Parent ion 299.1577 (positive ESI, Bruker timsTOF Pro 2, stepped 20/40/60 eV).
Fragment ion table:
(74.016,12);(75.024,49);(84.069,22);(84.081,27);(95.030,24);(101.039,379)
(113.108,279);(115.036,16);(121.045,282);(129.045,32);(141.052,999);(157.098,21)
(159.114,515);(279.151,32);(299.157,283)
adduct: [M+H]+
precursor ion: C15H21F2N2O2+
fragments: 159.114 C7H15N2O2+, 141.052 C8H7F2+, 121.045 C8H6F+, 113.108 C6H13N2+, 101.039 C8H5+
formula: C15H20F2N2O2
rdbe: 6
smiles: c1(F)cc(F)ccc1C(C)N1CCN(C(C)C(=O)O)CC1
